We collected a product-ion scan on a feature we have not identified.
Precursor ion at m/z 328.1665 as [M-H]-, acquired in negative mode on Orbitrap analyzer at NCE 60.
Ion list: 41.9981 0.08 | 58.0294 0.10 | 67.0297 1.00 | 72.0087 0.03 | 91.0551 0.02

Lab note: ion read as [M-H]-, so M = 328.1665 + 1.0073 = 329.1738 Da.
Formula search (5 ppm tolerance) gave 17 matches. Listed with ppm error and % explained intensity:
C18H23N3O3 -0.5 ppm, 100%
C12H24N7O2P +2.6 ppm, 100%
C13H23F4N3O2 +3.5 ppm, 98%
C15H24FN3O4 -4.0 ppm, 100%
C11H20FN9O2 +4.2 ppm, 100%
Equal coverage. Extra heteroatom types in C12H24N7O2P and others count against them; C18H23N3O3 stands (-0.5 ppm, RDBE 9).
Main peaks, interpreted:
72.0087 C2H2NO2-, loss of C16H20N2O
67.0297 C3H3N2-, loss of C15H19NO3
58.0294 C2H4NO-, loss of C16H18N2O2
41.9981 CNO-, loss of C17H22N2O2; cyanate
Result: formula C18H23N3O3, SMILES C(C1CC(O)C(NC(=O)COCc2ccccc2)C1)n1ccnc1
The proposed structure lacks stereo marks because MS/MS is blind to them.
